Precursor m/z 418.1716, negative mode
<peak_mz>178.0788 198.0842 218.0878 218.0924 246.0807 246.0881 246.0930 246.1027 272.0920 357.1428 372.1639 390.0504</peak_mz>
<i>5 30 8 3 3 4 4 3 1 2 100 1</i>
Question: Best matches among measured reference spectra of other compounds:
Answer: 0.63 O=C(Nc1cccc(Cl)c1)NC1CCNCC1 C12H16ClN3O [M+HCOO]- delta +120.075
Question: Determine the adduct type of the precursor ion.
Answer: [M+HCOO]-
Question: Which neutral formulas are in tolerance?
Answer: C16H22F3N5O2 (+2.2 ppm), C10H27N7O6S (-2.6 ppm), C16H30F3NOS2 (+3.5 ppm), C14H31NO8S (-9.8 ppm); 66 CHNOPSFCl formulas within 10 ppm
Question: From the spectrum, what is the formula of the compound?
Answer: C16H22F3N5O2
Question: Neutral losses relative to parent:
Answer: CH2O2 (formic acid from the adduct) to 372.1639
Question: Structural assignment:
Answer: CC(=O)NC(C)(C)c1noc(C(C)c2c(C)nn(CC(F)(F)F)c2C)n1
Question: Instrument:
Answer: Bruker timsTOF Pro 2
Question: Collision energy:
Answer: 20 eV
Question: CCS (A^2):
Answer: 191.5
